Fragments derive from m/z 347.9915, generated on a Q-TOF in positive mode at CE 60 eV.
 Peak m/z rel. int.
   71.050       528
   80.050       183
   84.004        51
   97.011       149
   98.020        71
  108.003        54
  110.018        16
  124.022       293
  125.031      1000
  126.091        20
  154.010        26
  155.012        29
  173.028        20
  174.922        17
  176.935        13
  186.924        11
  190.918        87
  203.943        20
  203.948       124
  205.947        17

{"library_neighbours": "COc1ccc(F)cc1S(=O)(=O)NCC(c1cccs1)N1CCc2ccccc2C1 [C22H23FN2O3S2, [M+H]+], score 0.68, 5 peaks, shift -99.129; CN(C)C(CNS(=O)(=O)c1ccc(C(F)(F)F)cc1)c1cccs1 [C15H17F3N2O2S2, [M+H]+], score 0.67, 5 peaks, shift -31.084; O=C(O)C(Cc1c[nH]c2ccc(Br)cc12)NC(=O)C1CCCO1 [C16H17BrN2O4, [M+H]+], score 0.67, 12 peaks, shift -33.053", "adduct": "[M+H]+", "formula": "C12H14BrNO4S", "fragments": "125.031 C6H7NS+; 124.022 C6H6NS+; 71.050 C4H7O+", "name": "(2S)-3-(3-bromothiophen-2-yl)-2-{[(2S)-oxolan-2-yl]formamido}propanoic acid", "smiles": "O=C(O)C(Cc1sccc1Br)NC(=O)C1CCCO1"}
